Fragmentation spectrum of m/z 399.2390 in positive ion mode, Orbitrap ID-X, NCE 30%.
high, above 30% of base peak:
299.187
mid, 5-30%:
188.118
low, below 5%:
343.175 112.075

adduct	[M+H]+
formula	C22H30N4O3
smiles	CC(C)(C)OC(=O)N1CCCC(C(=O)N2CCC(n3cnc4ccccc43)C2)C1
